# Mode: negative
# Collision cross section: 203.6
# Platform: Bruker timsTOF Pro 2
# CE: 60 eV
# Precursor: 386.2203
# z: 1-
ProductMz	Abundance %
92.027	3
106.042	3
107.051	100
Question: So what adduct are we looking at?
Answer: [M-H]-
Question: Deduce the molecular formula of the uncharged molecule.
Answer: C20H29N5O3
Question: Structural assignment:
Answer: Cc1cccc(OCC(O)CN(C(=O)NCc2nnc3n2CCC3)C(C)C)c1
